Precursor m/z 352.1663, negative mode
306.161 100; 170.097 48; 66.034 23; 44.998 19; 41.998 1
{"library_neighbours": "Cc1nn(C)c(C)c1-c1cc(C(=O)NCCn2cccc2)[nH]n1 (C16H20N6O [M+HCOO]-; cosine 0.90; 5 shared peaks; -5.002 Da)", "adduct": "[M+HCOO]-", "formula": "C19H21N3O", "precursor_ion": "C20H22N3O3-", "smiles": "CC(C)c1cc(C(=O)NCCn2cccc2)c2ccccc2n1", "instrument": "Orbitrap ID-X", "collision_energy": "stepped or merged NCE 15/20/60"}
